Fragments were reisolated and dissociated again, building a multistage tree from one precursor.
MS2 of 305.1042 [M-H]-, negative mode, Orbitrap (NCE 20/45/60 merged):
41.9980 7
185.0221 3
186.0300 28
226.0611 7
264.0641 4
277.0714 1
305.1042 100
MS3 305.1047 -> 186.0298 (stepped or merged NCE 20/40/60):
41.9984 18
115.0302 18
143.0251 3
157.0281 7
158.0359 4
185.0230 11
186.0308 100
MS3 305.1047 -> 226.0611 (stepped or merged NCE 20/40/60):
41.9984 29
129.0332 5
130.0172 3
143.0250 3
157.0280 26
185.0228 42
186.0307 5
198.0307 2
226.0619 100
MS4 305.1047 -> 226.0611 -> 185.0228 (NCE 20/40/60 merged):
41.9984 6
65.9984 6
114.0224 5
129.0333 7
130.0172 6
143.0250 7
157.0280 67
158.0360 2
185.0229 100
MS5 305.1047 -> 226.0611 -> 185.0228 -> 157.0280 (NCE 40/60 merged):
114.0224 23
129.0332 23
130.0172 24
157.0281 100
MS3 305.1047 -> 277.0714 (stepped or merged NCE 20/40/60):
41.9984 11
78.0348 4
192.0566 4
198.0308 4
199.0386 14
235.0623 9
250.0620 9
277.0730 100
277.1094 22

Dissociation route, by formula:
C17H13N4O2- -(C8H9N)-> C9H4N3O2-
C17H13N4O2- -(C5H5N)-> C12H8N3O2- -(C3H5)-> C9H3N3O2- -(CO)-> C8H3N3O-
C17H13N4O2- -(C2H4)-> C15H9N4O2-
Which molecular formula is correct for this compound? C17H14N4O2
Tentative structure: O=C(Nc1ccc2ncn(C3CC3)c(=O)c2c1)c1cccnc1
